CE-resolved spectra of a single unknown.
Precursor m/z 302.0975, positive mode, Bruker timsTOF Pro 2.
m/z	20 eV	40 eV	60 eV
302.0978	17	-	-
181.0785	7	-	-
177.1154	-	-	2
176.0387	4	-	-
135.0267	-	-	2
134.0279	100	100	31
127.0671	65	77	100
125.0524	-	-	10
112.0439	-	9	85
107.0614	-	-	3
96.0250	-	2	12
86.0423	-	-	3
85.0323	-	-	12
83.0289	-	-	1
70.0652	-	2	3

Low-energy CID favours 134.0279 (C4H8NO2S+), whereas high-energy CID favours 127.0671 (C6H8FN2+).
1. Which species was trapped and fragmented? [M+H]+
2. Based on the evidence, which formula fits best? C12H16FN3O3S
3. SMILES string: C1CCS(=O)(=O)N1CCC(=O)N(C)c1ncccc1F
